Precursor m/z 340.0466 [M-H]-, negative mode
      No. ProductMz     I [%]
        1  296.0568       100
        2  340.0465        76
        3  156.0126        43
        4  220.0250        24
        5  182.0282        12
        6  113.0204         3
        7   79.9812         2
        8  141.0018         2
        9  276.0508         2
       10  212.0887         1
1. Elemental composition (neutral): C15H13F2NO4S
2. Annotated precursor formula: C15H12F2NO4S-
3. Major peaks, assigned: 296.0568 C14H12F2NO2S-; 220.0250 C8H8F2NO2S-; 182.0282 C8H8NO2S-; 156.0126 C6H6NO2S-; 113.0204 C6H3F2-
4. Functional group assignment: carboxylic acid; sulfonamide; benzene ring; aryl fluoride
5. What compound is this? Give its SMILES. CC(NS(=O)(=O)c1cccc(C(=O)O)c1)c1cc(F)ccc1F
6. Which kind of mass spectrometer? Bruker timsTOF Pro 2
7. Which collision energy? 20 eV
8. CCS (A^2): 166.5
